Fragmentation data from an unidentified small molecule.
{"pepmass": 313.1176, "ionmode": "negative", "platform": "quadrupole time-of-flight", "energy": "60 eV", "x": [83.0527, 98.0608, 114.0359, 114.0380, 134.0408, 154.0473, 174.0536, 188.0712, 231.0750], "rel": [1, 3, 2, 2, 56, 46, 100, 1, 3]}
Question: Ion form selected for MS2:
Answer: [M-H]-
Question: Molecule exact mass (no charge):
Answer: 314.1242
Question: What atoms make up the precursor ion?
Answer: C15H16F3N2O2-
Question: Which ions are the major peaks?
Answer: 174.0536 C8H7F3N-, 154.0473 C8H6F2N-, 134.0408 C8H5FN-
Question: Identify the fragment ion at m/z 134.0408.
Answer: C8H5FN-
Question: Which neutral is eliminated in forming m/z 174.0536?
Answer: C7H9NO2
Question: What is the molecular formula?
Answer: C15H17F3N2O2
Question: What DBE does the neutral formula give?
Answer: 7
Question: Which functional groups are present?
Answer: amide, lactam, benzene ring, trifluoromethyl
Question: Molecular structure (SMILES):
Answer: O=C(CN1CCCCC1=O)Nc1cccc(CC(F)(F)F)c1
